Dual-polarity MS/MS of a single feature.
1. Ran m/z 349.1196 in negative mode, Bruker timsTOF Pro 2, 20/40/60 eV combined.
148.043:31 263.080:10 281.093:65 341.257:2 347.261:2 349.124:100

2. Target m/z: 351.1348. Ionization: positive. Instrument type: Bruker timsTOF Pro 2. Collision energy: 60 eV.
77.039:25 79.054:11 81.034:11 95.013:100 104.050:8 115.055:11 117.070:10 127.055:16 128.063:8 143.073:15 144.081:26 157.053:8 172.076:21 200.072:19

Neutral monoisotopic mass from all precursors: 350.1269 from 349.1196 as [M-H]-; 350.1275 from 351.1348 as [M+H]+.
formula	C20H18N2O4
fragments	from the [M-H]- precursor, 148.043 C8H6NO2-
smiles	c1(C)ccc(C(=O)Nc2ccc(C)cc2O)cc1NC(=O)c1ccco1
